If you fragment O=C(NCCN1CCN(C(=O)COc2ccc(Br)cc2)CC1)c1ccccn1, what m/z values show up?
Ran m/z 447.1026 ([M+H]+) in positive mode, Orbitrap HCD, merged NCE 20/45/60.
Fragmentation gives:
78.034	28	C5H4N+
96.044	157	C5H6NO+
105.045	181	C6H5N2+
106.029	42	C6H4NO+
124.039	192	C6H6NO2+
149.071	999	C8H9N2O+
447.102	385	C20H24BrN4O3+
